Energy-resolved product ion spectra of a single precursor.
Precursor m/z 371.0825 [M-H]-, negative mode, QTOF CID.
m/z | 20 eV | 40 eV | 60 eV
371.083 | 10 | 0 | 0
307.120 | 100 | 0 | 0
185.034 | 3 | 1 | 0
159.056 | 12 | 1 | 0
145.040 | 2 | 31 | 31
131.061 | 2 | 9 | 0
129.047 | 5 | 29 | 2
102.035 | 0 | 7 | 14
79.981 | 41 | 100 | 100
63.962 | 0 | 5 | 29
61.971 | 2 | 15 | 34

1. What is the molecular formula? C17H16N4O4S
2. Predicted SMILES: NS(=O)(=O)Cc1ccc(NC(=O)Cn2ncc(=O)c3ccccc32)cc1
